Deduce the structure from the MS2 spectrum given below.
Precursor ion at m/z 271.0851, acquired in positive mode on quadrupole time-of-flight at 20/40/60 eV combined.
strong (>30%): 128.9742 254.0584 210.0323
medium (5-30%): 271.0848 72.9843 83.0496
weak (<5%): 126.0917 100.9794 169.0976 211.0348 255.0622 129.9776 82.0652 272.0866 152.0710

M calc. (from [M+H]+): 271.0851 - 1.0073 = 270.0778 Da
Mass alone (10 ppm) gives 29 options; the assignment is C12H15ClN2O3, error +2.6 ppm, RDBE 6.
Going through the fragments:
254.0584 C12H13ClNO3+, loss of ammonia (H3N)
210.0323 C10H9ClNO2+, loss of C2H7NO
128.9742 C5H2ClO2+, loss of C7H14N2O
83.0496 C5H7O+, loss of C7H9ClN2O2
72.9843 C3H2Cl+, loss of C9H14N2O3
Substructures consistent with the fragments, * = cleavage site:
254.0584 *C(=O)CC1CCN(C(=O)c2ccc(Cl)o2)CC1
210.0323 *C1CCN(C(=O)c2ccc(Cl)o2)CC1
128.9742 *C(=O)c1ccc(Cl)o1
Hence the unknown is NC(=O)CC1CCN(C(=O)c2ccc(Cl)o2)CC1, corresponding to C12H15ClN2O3.
